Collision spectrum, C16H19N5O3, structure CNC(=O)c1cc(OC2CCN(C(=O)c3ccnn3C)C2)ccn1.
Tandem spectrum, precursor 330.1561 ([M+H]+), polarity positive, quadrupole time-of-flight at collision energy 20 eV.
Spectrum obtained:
(109.0400 49.9),(135.0558 15.4),(153.0662 100.0),(178.0979 51.1),(330.1566 81.2)
